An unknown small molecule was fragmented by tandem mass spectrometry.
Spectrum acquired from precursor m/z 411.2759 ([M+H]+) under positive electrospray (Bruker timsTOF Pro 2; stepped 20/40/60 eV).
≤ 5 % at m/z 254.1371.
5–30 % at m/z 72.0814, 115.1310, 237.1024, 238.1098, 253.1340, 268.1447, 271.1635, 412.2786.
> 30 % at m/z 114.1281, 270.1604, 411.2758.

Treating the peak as [M+H]+ leaves a neutral of 411.2759 - 1.0073 = 410.2686 Da.
The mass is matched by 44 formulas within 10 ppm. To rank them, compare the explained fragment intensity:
C24H34N4O2 +1.1 ppm, 84%
C17H39FN6S2 +6.0 ppm, 84%
C19H35ClN8 +3.2 ppm, 82%
Result: C24H34N4O2 (+1.1 ppm, RDBE 10). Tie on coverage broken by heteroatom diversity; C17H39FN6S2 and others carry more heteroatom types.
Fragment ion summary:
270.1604 C16H20N3O+, loss of C8H15NO
253.1340 C16H17N2O+, loss of C8H18N2O
238.1098 C15H14N2O+, loss of C9H21N2O
114.1281 C7H16N+, loss of C17H19N3O2
72.0814 C4H10N+, loss of C20H25N3O2
Pieces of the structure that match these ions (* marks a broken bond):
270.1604 *N1CCC(c2nccc(-c3ccccc3OC)n2)CC1
253.1340 *CCC(CC*)c1nccc(-c2ccccc2OC)n1
114.1281 *C(CCC)NC(C)C
Correct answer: CCCC(NC(C)C)C(=O)N1CCC(c2nccc(-c3ccccc3OC)n2)CC1 with formula C24H34N4O2
